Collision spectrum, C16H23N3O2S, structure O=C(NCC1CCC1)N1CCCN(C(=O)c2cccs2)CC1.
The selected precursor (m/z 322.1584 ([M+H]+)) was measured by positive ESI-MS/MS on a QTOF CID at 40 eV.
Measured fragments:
+++ [>30%]: m/z 110.9902 [C5H3OS+]
++ [5-30%]: m/z 168.0485 [C8H10NOS+], 211.0911 [C10H15N2OS+]
+ [<5%]: m/z 140.0169 [C6H6NOS+], 237.0702 [C11H13N2O2S+]
Collision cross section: 171.3
